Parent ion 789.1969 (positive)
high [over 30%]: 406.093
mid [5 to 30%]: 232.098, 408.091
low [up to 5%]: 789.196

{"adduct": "[2M+Na]+", "formula": "C20H18ClN3O3", "smiles": "O=C(c1ccccc1-c1nc(-c2cccc(Cl)c2)no1)N1CCCC(O)C1", "instrument": "Bruker timsTOF Pro 2", "collision_energy": "20/40/60 eV combined", "ccs": "252.7"}
